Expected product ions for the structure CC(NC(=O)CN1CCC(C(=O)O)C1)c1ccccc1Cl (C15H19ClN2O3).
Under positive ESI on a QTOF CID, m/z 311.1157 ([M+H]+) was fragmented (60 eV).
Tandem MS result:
m/z 70.066, 93 C4H8N+; 77.039, 437 C6H5+; 78.047, 26 C6H6+; 80.051, 25 C5H6N+; 82.066, 124 C5H8N+; 83.050, 47 C5H7O+; 98.060, 41 C5H8NO+; 102.047, 25 C8H6+; 103.055, 564 C8H7+; 110.061, 119 C6H8NO+; 128.071, 1000 C6H10NO2+; 139.032, 118 C8H8Cl+
CCS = 175.6
